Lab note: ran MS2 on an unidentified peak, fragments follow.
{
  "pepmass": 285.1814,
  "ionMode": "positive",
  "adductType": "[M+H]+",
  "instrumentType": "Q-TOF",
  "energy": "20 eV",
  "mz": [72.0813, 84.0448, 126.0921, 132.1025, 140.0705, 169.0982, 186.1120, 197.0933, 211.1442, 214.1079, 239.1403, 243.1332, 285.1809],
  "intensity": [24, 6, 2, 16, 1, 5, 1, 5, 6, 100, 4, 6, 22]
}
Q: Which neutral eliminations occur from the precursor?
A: C3H6O2 (C3H6O2 (methyl acetate or propionic acid)) to 211.1442
Q: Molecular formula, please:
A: C14H24N2O4
Q: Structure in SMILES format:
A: CCOC(=O)CN(CC)C(=O)C1CC(=O)N(C(C)C)C1
